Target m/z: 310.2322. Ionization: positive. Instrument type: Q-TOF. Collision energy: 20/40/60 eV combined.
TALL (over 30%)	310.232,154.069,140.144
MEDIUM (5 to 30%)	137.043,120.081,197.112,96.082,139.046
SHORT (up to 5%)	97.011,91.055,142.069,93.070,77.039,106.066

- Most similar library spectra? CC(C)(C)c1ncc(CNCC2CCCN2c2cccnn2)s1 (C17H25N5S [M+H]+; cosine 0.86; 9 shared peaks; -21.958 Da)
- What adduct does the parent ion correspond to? [M+H]+
- Formulas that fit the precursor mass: C17H31N3S (+3.4 ppm), C9H27N9O3 (+4.0 ppm), C14H29F2N3O2 (+6.9 ppm); 11 CHNOPSFCl formulas within 10 ppm
- Formula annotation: C17H31N3S
- What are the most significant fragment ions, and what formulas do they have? 197.112 C10H17N2S+, 154.069 C8H12NS+, 140.144 C9H18N+, 137.043 C8H9S+, 120.081 C8H10N+
- In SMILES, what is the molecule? CC1(C)CC(NCc2cnc(C(C)(C)C)s2)CC(C)(C)N1
